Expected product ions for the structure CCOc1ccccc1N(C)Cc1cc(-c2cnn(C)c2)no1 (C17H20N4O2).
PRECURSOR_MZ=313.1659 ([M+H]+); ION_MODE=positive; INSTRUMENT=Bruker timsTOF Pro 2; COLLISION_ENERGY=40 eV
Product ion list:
94.0655	112
95.0495	29
122.0606	999
134.0606	72
149.0841	29
151.0998	231
164.1075	45
Ion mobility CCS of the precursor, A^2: 177.2
